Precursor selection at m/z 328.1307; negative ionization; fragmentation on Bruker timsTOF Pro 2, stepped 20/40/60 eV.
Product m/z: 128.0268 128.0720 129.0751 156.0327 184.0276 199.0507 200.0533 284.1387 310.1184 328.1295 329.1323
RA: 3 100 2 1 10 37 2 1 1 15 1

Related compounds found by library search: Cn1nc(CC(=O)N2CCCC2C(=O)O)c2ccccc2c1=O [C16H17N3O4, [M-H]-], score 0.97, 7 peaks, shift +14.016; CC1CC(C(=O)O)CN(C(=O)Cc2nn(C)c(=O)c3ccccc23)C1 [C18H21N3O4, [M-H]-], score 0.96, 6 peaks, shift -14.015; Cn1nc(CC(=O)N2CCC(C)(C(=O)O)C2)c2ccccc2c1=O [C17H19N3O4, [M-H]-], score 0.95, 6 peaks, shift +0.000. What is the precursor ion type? [M-H]-. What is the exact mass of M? 329.1376. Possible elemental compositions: C17H19N3O4 (+1.3 ppm), C12H28ClN3OS2 (+5.3 ppm), C15H16FN7O (-6.3 ppm); 46 CHNOPSFCl formulas within 10 ppm. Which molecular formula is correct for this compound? C17H19N3O4. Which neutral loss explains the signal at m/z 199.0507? C6H11NO2. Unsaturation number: 10. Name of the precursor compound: 1-[2-(3-methyl-4-oxo-3,4-dihydrophthalazin-1-yl)acetyl]piperidine-2-carboxylic acid. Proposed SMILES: Cn1nc(CC(=O)N2CCCCC2C(=O)O)c2ccccc2c1=O.
